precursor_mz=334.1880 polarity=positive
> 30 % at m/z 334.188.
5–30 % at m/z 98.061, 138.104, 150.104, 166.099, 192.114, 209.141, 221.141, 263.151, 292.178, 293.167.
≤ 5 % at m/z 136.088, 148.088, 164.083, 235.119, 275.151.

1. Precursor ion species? [M+H]+
2. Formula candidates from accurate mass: C16H23N5O3 (+1.9 ppm), C14H20FN9 (-5.5 ppm), C16H23F4N3 (-6.3 ppm), C16H28FNO3S (+10.0 ppm); 23 CHNOPSFCl formulas within 10 ppm
3. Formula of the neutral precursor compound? C16H23N5O3
4. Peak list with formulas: 292.178 C14H22N5O2+; 263.151 C13H19N4O2+; 221.141 C11H17N4O+; 209.141 C10H17N4O+; 166.099 C8H12N3O+; 150.104 C8H12N3+; 138.104 C7H12N3+; 98.061 C5H8NO+
5. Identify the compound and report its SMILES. CC(=O)N1CC(C(=O)N2CCOC(c3ccnc(N(C)C)n3)C2)C1
6. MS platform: Bruker timsTOF Pro 2
7. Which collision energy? stepped 20/40/60 eV
8. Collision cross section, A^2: 166.3
